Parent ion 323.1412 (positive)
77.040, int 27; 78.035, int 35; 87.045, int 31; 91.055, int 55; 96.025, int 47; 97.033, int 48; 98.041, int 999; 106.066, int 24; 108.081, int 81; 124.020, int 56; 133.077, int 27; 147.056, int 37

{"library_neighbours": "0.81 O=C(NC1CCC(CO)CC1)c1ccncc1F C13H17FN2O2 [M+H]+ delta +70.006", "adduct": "[M+H]+", "candidate_formulas": "C16H19FN2O4 (+3.2 ppm), C16H22N2O3S (-3.7 ppm), C11H19F5N2O3 (+7.3 ppm); 48 CHNOPSFCl formulas within 10 ppm", "formula": "C16H19FN2O4", "fragments": "124.020 C6H3FNO+, 98.041 C5H5FN+, 97.033 C5H4FN+, 96.025 C5H3FN+, 87.045 C4H7O2+", "smiles": "c1cncc(F)c1C(=O)N1CCC(C2CCC(C(=O)O)O2)CC1", "instrument": "Bruker timsTOF Pro 2", "collision_energy": "60 eV", "ccs": "176.6"}
